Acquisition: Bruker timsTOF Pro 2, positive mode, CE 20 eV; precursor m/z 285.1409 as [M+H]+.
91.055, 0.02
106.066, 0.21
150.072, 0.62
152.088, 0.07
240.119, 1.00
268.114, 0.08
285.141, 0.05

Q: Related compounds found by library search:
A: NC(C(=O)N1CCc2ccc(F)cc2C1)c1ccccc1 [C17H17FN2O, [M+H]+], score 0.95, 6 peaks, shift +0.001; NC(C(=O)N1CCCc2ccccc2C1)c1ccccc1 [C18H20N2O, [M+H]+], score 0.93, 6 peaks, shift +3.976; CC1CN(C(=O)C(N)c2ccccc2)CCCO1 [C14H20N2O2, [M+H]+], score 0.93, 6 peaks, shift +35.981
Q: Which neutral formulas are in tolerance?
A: C17H17FN2O (+4.0 ppm), C14H21FN2OS (-7.9 ppm), C12H26ClO3P (+9.9 ppm); 25 CHNOPSFCl formulas within 10 ppm
Q: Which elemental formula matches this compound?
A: C17H17FN2O
Q: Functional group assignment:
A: amide; primary amine; benzene ring; aryl fluoride
Q: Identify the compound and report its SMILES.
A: NC(C(=O)N1CCc2c(F)cccc2C1)c1ccccc1
